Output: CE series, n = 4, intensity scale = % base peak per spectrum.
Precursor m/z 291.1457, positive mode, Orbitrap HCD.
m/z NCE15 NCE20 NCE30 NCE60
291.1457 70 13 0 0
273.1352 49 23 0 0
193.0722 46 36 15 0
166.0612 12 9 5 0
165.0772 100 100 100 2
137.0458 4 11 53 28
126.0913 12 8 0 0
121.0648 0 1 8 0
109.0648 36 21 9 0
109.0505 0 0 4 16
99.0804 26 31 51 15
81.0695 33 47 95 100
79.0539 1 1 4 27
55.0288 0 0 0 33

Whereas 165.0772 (C7H9N4O+) is the most intense fragment under gentle conditions, 81.0695 (C6H9+) prevails under harsh ones.
1. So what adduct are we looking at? [M+H]+
2. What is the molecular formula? C14H18N4O3
3. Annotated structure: CCOc1cnc(-c2noc(C3(O)CCCCC3)n2)cn1
